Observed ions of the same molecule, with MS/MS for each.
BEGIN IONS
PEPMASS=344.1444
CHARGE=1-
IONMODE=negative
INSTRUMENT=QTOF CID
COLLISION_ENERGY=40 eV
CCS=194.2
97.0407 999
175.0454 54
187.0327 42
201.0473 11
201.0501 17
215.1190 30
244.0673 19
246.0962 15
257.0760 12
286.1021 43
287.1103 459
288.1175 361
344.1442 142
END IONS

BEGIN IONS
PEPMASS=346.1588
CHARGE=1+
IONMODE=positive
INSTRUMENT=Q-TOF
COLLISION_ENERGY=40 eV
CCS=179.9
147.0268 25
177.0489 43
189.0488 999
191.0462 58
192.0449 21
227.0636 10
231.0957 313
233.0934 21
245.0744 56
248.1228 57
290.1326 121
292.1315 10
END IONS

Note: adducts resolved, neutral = 345.1517 from 344.1444 as [M-H]-; 345.1515 from 346.1588 as [M+H]+.
Question: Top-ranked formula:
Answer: C18H23N3O2S
Question: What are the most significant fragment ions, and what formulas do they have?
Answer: from the [M+H]+ precursor, 290.1326 C15H20N3OS+; 248.1228 C13H18N3S+; 245.0744 C13H13N2OS+; 231.0957 C13H15N2S+; 189.0488 C10H9N2S+
Question: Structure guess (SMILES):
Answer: CCC(=O)Nc1nc(-c2ccc(CCC(C)NC(C)=O)cc2)cs1
